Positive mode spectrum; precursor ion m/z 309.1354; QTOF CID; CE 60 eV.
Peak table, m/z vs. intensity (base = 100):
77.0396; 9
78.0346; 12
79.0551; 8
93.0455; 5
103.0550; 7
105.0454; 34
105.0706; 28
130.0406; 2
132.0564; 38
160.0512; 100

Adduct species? [M+H]+. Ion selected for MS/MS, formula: C17H17N4O2+. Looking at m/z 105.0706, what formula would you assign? C8H9+. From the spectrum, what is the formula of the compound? C17H16N4O2. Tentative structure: Cc1ccn2ncc(C(=O)NCc3ccc4c(c3)COC4)c2n1.
